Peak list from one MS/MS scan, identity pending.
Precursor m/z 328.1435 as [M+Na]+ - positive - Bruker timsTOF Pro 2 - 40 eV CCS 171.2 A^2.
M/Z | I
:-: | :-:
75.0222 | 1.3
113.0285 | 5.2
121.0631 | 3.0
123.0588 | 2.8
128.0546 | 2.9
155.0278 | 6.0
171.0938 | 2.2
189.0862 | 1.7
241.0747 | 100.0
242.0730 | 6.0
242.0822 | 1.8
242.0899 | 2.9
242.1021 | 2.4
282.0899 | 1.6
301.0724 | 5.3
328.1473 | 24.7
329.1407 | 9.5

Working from [M+Na]+: M = 328.1435 - 22.9892 = 305.1543 Da.
Mass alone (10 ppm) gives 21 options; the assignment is C16H20FN3O2, error +1.1 ppm, RDBE 8.
Going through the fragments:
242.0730 C13H9FN3O+, loss of C3H11NaO
241.0747 C12H11FN2NaO+, loss of C4H9NO
121.0631 C6H10NaO+, loss of C10H10FN3O
Cleaved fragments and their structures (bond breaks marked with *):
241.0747 *C1(O)CCCN(c2ccc(F)cc2C#N)C1
The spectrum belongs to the C16H20FN3O2 compound CN(C)C(=O)CC1(O)CCCN(c2ccc(F)cc2C#N)C1.
